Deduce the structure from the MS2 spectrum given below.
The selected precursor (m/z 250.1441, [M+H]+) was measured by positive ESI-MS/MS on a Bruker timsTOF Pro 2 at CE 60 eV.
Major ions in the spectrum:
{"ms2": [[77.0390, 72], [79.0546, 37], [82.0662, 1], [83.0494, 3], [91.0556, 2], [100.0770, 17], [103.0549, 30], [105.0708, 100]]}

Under [M+H]+, neutral M equals 250.1441 - 1.0073 = 249.1368 Da.
Of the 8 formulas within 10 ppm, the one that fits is C14H19NO3 (+1.3 ppm, RDBE 6).
Observed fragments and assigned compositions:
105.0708 C8H9+, loss of C6H11NO3
103.0549 C8H7+, loss of C6H13NO3
100.0770 C5H10NO+, loss of C9H10O2
79.0546 C6H7+, loss of C8H13NO3
77.0390 C6H5+, loss of C8H15NO3; phenyl
The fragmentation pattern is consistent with Cc1cccc(CC(=O)NC(C)CCC(=O)O)c1, formula C14H19NO3.
Heads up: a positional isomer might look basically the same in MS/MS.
